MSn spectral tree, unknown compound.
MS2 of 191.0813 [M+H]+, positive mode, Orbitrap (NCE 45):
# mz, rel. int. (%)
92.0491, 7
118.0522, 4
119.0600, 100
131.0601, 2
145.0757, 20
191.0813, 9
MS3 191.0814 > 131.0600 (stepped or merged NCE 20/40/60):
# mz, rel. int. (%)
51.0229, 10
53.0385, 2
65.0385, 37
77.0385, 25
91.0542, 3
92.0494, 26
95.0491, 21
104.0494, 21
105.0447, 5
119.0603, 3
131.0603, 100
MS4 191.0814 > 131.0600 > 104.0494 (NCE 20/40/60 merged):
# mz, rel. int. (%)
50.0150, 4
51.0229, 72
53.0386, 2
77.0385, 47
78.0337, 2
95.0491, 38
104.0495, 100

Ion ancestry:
C10H11N2O2+ -(C2H4O2)-> C8H7N2+ -(CHN)-> C7H6N+
{"formula": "C10H10N2O2", "smiles": "CC(C(=O)O)n1cnc2ccccc21"}
